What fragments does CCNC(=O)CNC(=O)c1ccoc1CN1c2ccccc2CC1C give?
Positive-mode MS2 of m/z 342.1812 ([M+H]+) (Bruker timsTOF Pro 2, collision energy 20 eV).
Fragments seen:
103.087|3 C4H11N2O+,
132.082|12 C9H10N+,
136.040|5 C7H6NO2+,
146.097|2 C10H12N+,
152.071|12 C8H10NO2+,
164.035|3 C8H6NO3+,
166.050|3 C8H8NO3+,
209.093|28 C10H13N2O3+,
240.102|100 C15H14NO2+,
269.129|3 C16H17N2O2+,
297.123|24 C17H17N2O3+,
342.182|46 C19H24N3O3+
Ion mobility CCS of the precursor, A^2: 184.1
